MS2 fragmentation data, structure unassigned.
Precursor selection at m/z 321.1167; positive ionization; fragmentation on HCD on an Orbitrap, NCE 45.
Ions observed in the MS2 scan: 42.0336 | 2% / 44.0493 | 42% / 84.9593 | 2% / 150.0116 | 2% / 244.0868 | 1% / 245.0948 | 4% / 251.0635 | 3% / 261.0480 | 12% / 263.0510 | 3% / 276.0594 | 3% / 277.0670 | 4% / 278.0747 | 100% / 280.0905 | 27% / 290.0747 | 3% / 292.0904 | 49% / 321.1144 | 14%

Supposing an [M+H]+ ion, M works out to 321.1167 - 1.0073 = 320.1094 Da.
Accurate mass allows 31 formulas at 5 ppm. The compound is C18H16N4S (-0.4 ppm, 13 rings plus double bonds).
Reading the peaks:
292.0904 C17H14N3S+, loss of CH3N
280.0905 C16H14N3S+, loss of C2H3N
278.0747 C16H12N3S+, loss of C2H5N
261.0480 C16H9N2S+, loss of C2H8N2
44.0493 C2H6N+, loss of C16H11N3S
Product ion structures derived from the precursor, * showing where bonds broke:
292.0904 *c1sc2nc3c(c(-c4ccccc4)c2c1N)CN(C)CC3
280.0905 *c1sc2nc3c(c(-c4ccccc4)c2c1N)CN(*)CC3
It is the C18H16N4S compound drawn as CN1CCc2nc3sc(C#N)c(N)c3c(-c3ccccc3)c2C1.
